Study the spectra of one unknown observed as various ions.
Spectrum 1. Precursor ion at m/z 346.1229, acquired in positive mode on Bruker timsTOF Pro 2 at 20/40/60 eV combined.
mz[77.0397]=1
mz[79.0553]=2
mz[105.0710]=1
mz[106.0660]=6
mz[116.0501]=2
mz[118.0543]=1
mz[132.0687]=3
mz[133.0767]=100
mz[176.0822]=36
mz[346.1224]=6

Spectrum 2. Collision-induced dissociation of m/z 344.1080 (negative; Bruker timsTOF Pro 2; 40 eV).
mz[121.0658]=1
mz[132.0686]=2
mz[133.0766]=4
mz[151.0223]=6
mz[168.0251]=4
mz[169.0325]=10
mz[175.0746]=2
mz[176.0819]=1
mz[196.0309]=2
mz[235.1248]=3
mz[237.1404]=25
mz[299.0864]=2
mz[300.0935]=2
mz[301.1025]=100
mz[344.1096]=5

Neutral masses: 345.1156 from 346.1229 as [M+H]+; 345.1153 from 344.1080 as [M-H]-.
{"formula": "C17H19N3O3S", "fragments": "from the [M+H]+ precursor, 176.0822 C9H10N3O+, 133.0767 C8H9N2+, 132.0687 C8H8N2+, 106.0660 C7H8N+", "smiles": "Cc1ccc(C)c(S(=O)(=O)Nc2ccc3c(c2)CCN3C(N)=O)c1"}
